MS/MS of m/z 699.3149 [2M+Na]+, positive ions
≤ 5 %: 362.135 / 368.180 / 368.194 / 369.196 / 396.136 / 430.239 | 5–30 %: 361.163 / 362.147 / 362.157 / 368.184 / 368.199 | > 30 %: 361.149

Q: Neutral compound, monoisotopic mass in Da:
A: 338.1630
Q: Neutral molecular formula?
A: C20H22N2O3
Q: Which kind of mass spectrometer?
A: Bruker timsTOF Pro 2
Q: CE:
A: 20 eV
